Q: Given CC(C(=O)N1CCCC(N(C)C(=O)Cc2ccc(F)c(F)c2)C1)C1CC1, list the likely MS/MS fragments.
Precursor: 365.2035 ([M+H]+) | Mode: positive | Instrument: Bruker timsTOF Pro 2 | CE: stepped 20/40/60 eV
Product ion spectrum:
below 5%: 98.0973	186.0731	238.1044
5-30%: 97.0656	141.1029	180.1390	211.1813
above 30% of base peak: 84.0820	127.0363	269.1468	295.1260	365.2041
Collision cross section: 186.5
